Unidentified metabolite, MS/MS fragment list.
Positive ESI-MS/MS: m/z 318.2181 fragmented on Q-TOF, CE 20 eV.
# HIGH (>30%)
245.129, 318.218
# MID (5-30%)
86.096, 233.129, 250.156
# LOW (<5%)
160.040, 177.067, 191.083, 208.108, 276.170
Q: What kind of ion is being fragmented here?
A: [M+H]+
Q: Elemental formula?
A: C18H27N3O2
Q: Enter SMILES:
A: Cc1ccc(NC(=O)NC2CCCC2)cc1C(=O)N(C)C(C)C
